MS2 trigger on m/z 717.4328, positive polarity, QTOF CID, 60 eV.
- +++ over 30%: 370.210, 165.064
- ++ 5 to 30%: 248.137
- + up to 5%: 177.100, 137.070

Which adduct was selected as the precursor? [2M+Na]+
Best-fit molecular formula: C19H29N3O3
Note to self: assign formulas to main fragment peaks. 370.210 C19H29N3NaO3+, 248.137 C11H19N3NaO2+, 165.064 C6H10N2NaO2+
What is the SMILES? Cc1ccc(C)c(OC2CCN(C(=O)NC(C)C(=O)N(C)C)CC2)c1
